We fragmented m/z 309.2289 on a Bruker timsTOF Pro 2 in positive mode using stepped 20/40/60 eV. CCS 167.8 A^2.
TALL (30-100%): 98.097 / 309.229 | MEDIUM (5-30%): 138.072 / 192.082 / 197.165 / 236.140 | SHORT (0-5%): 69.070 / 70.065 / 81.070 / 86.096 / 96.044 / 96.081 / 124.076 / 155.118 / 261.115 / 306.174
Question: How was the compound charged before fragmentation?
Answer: [M+H]+
Question: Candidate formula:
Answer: C16H28N4O2
Question: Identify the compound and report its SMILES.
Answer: Cc1cc(CNC(=O)N2CCC(CN(C)C(C)C)CC2)on1
